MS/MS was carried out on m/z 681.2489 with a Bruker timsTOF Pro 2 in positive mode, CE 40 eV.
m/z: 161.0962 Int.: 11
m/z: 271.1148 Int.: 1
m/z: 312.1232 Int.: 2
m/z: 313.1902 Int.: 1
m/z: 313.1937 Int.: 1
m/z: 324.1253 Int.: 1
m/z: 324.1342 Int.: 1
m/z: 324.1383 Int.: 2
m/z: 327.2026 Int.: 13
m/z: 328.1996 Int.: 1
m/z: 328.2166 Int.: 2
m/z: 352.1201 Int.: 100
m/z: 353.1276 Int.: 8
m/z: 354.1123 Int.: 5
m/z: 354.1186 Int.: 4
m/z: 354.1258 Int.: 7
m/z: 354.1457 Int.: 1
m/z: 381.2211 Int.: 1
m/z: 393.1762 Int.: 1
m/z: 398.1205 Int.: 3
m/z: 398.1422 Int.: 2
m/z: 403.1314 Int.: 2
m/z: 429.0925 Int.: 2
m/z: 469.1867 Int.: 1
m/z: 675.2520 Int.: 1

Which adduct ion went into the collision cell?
[2M+Na]+
From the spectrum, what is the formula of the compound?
C15H23NO5S
Which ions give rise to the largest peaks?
352.1201 C15H23NNaO5S+
Notes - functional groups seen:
ester; alcohol; methoxy; sulfonamide; benzene ring
2D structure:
Cc1c(C(=O)OC)cccc1S(=O)(=O)NC(C)(C)C(C)(C)O
